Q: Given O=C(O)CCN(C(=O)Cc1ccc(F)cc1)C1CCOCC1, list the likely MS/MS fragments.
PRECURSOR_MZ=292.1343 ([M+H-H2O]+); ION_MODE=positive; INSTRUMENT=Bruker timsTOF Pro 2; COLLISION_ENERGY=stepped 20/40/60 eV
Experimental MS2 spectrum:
70.0652 173
83.0284 40
83.0491 60
85.0655 40
109.0453 694
114.0919 999
156.1025 190
168.0815 109
238.1243 29
250.1229 47
292.1340 213
Collision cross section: 162.8
